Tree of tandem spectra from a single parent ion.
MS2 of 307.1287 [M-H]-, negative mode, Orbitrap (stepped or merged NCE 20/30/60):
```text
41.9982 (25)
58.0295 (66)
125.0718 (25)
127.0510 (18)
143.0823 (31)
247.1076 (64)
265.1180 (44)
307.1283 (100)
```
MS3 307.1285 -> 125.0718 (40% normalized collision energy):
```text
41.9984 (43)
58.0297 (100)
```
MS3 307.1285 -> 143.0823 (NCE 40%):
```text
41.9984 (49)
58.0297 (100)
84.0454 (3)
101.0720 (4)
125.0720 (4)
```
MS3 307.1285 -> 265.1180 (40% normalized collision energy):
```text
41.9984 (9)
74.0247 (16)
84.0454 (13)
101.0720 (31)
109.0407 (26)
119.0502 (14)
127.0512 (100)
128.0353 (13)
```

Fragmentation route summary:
C15H19N2O5- -(C9H10O4)-> C6H9N2O-
C15H19N2O5- -(C9H8O3)-> C6H11N2O2-
C15H19N2O5- -(C2H2O)-> C13H17N2O4-
What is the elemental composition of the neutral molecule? C15H20N2O5. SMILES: CC(=O)NC(CCC(=O)O)C(=O)NCCc1ccc(O)cc1.
